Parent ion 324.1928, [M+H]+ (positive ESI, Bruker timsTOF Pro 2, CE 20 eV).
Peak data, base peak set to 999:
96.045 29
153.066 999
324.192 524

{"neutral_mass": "323.1845", "candidate_formulas": "C14H30NO5P (-2.0 ppm), C16H25N3O4 (+3.1 ppm), C14H27F2N3OS (+3.8 ppm), C14H22FN7O (-4.5 ppm); 24 CHNOPSFCl formulas within 10 ppm", "formula": "C16H25N3O4", "smiles": "C1COCCC12COCCN(Cc1cn(C)c(=O)n(C)c1=O)C2"}
